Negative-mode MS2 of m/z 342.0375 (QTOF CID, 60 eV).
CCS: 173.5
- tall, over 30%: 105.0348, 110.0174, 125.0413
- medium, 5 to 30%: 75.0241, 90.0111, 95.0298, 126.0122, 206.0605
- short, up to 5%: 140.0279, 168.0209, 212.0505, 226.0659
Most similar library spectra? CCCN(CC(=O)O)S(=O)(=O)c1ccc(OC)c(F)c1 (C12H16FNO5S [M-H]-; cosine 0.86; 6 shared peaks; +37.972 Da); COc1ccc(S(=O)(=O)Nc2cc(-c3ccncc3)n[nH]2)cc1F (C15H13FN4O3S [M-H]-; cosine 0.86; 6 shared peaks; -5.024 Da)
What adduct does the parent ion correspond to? [M-H]-
What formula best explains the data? C15H15ClFNO3S
Identify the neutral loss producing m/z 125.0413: C8H8ClNO2S
What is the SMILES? COc1ccc(S(=O)(=O)Nc2c(C)cc(Cl)cc2C)c(F)c1
